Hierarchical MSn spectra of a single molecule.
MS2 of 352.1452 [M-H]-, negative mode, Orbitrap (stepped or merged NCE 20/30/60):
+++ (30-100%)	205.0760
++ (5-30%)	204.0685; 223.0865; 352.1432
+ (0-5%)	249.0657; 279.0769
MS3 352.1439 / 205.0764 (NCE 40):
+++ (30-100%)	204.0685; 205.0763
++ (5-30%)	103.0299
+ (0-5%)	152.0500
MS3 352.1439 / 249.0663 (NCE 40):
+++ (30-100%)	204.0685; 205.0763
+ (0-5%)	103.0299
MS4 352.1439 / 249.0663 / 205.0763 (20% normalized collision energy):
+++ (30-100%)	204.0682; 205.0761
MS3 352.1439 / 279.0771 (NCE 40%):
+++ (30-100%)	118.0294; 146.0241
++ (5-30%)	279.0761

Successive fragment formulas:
C23H18N3O-, minus C9H9NO gives C14H9N2-
Q: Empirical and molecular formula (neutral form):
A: C23H19N3O
Q: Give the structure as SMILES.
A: O=C(NCCc1ccccc1)c1cc(-c2cccnc2)nc2ccccc12
